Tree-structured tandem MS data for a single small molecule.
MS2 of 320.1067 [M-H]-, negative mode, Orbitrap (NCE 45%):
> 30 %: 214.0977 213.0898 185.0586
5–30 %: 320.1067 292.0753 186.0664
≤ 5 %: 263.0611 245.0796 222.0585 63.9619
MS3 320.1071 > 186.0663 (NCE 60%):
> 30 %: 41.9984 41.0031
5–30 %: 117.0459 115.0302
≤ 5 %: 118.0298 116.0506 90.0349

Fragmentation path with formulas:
C15H18N3O3S- -(C5H10O2S)-> C10H8N3O-
Question: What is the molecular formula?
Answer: C15H19N3O3S
Question: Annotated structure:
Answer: CCCS(=O)(=O)Nc1cccc(-c2ccc(OCC)nn2)c1
